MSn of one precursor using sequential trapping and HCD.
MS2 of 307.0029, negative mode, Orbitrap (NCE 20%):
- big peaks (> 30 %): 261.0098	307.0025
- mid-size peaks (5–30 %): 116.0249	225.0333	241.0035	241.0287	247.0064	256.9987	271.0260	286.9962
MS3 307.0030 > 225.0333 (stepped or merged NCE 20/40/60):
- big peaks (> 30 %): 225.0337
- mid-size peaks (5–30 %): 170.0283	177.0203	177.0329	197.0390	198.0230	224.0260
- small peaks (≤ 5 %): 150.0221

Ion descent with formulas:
C12H5ClFN4O3- -(ClHNO2)-> C12H4FN3O-
adduct: [M-H]-
formula: C12H6ClFN4O3
smiles: c1c(F)cc(Cl)cc1Nc1ccc2nonc2c1[N+](=O)[O-]
